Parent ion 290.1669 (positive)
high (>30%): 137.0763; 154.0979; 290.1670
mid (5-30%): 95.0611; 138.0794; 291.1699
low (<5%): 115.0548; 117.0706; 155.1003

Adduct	[M+H]+
Candidate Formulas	C13H21F2N3O2 (-1.9 ppm), C16H20FN3O (+2.0 ppm), C19H19N3 (+6.0 ppm); 13 CHNOPSFCl formulas within 10 ppm
Formula	C16H20FN3O
Rdbe	8
Smiles	Cc1ccc(C(C)NC(=O)CCc2cnn(C)c2)cc1F
Name	N-[1-(3-fluoro-4-methylphenyl)ethyl]-3-(1-methyl-1H-pyrazol-4-yl)propanamide
Instrument	Bruker timsTOF Pro 2
Collision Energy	20 eV
Ccs	165.3
